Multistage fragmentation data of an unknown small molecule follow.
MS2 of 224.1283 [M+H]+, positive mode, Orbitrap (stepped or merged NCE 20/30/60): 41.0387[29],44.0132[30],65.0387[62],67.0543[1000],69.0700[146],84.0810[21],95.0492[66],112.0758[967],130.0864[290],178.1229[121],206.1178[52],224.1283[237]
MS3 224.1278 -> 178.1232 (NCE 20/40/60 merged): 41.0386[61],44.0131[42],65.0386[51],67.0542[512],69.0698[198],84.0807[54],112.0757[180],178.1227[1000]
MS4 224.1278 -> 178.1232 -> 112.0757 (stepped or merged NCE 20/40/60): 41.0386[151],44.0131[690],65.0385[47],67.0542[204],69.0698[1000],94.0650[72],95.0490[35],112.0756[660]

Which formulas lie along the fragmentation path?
C12H18NO3+ -(CH2O2)-> C11H16NO+ -(C5H6)-> C6H10NO+
Question: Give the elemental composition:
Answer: C12H17NO3
Question: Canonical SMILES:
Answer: O=C(O)C1CCC(NC(=O)C2CC=CC2)C1
